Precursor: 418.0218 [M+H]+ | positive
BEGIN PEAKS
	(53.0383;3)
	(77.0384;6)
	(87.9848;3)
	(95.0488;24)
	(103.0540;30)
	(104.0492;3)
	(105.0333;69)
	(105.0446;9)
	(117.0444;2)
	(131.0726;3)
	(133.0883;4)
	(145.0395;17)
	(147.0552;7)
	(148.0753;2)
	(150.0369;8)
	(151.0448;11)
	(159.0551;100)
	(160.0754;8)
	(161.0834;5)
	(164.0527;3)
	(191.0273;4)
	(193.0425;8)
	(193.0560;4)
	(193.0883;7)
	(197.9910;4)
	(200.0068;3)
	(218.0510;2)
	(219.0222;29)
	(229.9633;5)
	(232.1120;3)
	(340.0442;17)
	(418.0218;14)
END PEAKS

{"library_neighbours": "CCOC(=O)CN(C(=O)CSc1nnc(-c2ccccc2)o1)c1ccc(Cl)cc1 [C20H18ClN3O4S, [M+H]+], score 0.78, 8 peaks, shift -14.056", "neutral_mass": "417.0147", "formula": "C18H16BrN3O2S", "fragments": "219.0222 C10H7N2O2S+, 193.0425 C9H9N2OS+, 160.0754 C10H10NO+, 103.0540 C8H7+, 77.0384 C6H5+", "groups": "amide; benzene ring; aryl bromide", "smiles": "Cc1cc(Br)cc(C)c1NC(=O)Cn1nc(-c2ccccc2)oc1=S", "name": "N-(4-bromo-2,6-dimethylphenyl)-2-(5-phenyl-2-thioxo-1,3,4-oxadiazol-3(2H)-yl)acetamide", "instrument": "Orbitrap ID-X", "collision_energy": "NCE 20/30/60 merged"}
